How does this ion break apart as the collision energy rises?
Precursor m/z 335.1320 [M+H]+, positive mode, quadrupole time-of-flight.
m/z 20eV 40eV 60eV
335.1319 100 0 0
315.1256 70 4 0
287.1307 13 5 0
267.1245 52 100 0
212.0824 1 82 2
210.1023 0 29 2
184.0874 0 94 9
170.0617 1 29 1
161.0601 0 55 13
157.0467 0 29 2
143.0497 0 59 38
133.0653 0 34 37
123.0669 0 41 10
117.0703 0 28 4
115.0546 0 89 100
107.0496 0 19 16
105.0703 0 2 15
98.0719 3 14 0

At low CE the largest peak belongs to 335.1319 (C16H17F2N4O2+); by high CE, 115.0546 (C9H7+) is largest.
{"formula": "C16H16F2N4O2", "smiles": "O=C(C1CC1c1ccc(OC(F)F)cc1)N1CCn2ncnc2C1", "name": "rac-7-[(1R,2R)-2-[4-(difluoromethoxy)phenyl]cyclopropanecarbonyl]-5H,6H,7H,8H-[1,2,4]triazolo[1,5-a]pyrazine"}
